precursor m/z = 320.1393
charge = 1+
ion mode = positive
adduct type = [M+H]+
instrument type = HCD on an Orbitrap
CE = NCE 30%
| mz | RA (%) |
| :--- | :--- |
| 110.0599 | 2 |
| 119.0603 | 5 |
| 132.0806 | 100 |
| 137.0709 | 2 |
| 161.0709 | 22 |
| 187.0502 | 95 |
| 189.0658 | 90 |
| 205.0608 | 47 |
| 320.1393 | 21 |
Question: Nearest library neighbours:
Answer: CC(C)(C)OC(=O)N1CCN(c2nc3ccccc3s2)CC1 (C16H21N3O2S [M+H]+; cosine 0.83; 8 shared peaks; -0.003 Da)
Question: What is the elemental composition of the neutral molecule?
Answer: C19H17N3O2
Question: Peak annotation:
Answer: 189.0658 C10H9N2O2+, 187.0502 C10H7N2O2+, 161.0709 C9H9N2O+, 132.0806 C9H10N+, 119.0603 C7H7N2+
Question: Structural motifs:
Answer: amide; benzene ring; pyridine; pyrimidine
Question: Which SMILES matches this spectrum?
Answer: Cc1ccc2ncc(C(=O)N3CCc4ccccc4C3)c(=O)n2c1
